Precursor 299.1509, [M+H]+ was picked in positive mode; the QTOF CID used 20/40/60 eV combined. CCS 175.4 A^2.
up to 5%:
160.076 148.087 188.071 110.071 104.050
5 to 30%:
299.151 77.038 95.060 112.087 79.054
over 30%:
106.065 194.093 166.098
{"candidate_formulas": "C8H20ClFN8O (+1.2 ppm), C16H18N4O2 (+2.2 ppm), C11H18F4N4O (+6.5 ppm); 28 CHNOPSFCl formulas within 10 ppm", "formula": "C16H18N4O2", "precursor_ion": "C16H19N4O2+", "fragments": "194.093 C9H12N3O2+; 166.098 C8H12N3O+; 106.065 C7H8N+; 95.060 C5H7N2+; 77.038 C6H5+", "diagnostic_ions": "77.038 = phenyl", "smiles": "Cc1n[nH]c(C)c1NC(=O)C1CC(=O)N(c2ccccc2)C1"}
